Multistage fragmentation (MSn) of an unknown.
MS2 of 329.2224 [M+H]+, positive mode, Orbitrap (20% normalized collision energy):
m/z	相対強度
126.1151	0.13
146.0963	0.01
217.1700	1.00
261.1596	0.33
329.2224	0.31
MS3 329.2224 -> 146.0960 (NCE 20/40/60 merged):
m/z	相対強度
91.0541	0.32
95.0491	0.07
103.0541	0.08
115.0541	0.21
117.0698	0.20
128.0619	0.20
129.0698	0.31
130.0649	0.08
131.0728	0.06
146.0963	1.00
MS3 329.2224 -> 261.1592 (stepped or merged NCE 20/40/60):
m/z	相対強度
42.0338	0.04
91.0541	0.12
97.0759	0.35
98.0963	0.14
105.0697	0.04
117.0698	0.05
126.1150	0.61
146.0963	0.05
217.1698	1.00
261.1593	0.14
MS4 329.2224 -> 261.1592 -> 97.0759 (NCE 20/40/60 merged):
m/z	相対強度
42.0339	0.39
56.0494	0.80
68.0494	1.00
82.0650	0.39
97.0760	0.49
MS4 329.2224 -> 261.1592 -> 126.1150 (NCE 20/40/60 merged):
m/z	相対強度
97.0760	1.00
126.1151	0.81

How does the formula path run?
C20H29N2O2+ -(C10H17NO2)-> C10H12N+
C20H29N2O2+ -(C5H8)-> C15H21N2O2+ -(C10H12O2)-> C5H9N2+
C20H29N2O2+ -(C5H8)-> C15H21N2O2+ -(C8H7O2)-> C7H14N2+
- Composition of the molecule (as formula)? C20H28N2O2
- Give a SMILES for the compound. O=C(OC1CCCC1)N1CCN(C2CC2)CC1Cc1ccccc1
